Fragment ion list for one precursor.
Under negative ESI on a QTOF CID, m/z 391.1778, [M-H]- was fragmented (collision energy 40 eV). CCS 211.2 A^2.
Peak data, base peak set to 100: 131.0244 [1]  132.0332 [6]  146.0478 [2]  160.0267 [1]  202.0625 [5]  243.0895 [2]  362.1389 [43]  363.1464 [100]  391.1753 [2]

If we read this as [M-H]-, the neutral should be 391.1778 + 1.0073 = 392.1851 Da.
Entry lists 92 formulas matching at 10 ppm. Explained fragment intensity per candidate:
C22H24N4O3 +0.6 ppm, 100%
C15H24N10OS -1.1 ppm, 100%
C19H25FN4O4 -2.3 ppm, 100%
Parsimony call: C22H24N4O3 (+0.6 ppm, RDBE 13) beats C15H24N10OS, which covers the fragments equally but needs more heteroatom kinds.
Annotated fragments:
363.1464 C20H19N4O3-, loss of ethylene (C2H4)
362.1389 C20H18N4O3-, loss of C2H5
202.0625 C10H8N3O2-, loss of C12H15NO
132.0332 C7H4N2O-, loss of C15H19N2O2
Structural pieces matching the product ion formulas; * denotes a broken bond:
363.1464 *Oc1nc2cc(C(=O)N3CCN(C(=O)c4ccc(C)cc4)CC3)ccc2[nH]1
362.1389 *Oc1nc2cc(C(=O)N3CCN(C(=O)c4ccc(C)cc4)CC3)ccc2[nH]1
202.0625 *N(*)C(=O)c1ccc2[nH]c(OCC)nc2c1
132.0332 *Oc1nc2cc(*)ccc2[nH]1
Candidate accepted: CCOc1nc2cc(C(=O)N3CCN(C(=O)c4ccc(C)cc4)CC3)ccc2[nH]1, C22H24N4O3.
